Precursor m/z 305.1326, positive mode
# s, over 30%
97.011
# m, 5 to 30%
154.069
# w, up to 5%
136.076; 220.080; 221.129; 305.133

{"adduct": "[M+H]+", "formula": "C16H20N2O2S", "fragments": "154.069 C8H12NS+, 97.011 C5H5S+", "groups": "amide, methoxy, tertiary amine, benzene ring, thiophene", "name": "N-(2-methoxyphenyl)-2-{methyl[(thiophen-2-yl)methyl]amino}propanamide", "smiles": "COc1ccccc1NC(=O)C(C)N(C)Cc1cccs1", "instrument": "Bruker timsTOF Pro 2", "collision_energy": "stepped 20/40/60 eV", "ccs": "174.2"}
